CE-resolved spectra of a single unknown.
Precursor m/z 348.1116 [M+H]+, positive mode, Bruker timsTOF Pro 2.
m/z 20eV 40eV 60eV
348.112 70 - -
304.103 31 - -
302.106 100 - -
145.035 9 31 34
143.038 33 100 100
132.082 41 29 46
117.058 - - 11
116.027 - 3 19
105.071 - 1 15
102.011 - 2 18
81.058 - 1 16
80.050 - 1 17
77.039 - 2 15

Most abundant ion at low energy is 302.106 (C16H17ClN3O+); at high energy it is 143.038 (C6H8ClN2+).
1. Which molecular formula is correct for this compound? C17H18ClN3O3
2. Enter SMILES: C(C(=O)N1CCc2ccccc2C1C(=O)O)n1nc(C)c(Cl)c1C
